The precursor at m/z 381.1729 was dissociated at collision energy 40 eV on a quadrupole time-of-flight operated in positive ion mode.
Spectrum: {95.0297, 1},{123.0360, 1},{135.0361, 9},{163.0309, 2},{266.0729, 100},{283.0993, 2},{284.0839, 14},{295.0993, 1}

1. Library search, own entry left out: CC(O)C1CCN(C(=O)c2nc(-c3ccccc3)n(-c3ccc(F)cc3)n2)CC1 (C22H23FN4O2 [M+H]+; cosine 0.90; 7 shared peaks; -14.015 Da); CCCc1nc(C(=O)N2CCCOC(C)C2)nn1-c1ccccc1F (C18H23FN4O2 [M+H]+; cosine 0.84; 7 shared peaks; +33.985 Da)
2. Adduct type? [M+H]+
3. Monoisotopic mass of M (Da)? 380.1649
4. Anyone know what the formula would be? C21H21FN4O2
5. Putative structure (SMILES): CC(C)(O)C1CN(C(=O)c2nc(-c3ccccc3)n(-c3ccc(F)cc3)n2)C1
